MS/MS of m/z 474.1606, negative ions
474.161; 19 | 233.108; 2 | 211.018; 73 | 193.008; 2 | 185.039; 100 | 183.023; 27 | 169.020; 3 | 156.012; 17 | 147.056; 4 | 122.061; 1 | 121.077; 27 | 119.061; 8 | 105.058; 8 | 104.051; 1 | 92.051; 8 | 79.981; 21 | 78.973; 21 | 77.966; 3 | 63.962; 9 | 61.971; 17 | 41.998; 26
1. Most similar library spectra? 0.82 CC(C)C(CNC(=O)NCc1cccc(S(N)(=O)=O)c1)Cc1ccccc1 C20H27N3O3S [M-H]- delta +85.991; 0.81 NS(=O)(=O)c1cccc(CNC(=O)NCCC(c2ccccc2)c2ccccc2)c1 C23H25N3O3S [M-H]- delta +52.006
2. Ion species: [M-H]-
3. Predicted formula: C25H25N5O3S
4. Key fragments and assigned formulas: 211.018 C8H7N2O3S-, 185.039 C7H9N2O2S-, 121.077 C7H9N2-
5. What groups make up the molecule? sulfonamide, urea, benzene ring, pyrazole
6. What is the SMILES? NS(=O)(=O)c1cccc(CNC(=O)NCc2cn(Cc3ccccc3)nc2-c2ccccc2)c1
7. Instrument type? Orbitrap ID-X, MSn scans merged into one pseudo-MS2
8. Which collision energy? merged NCE 20/40/45/60
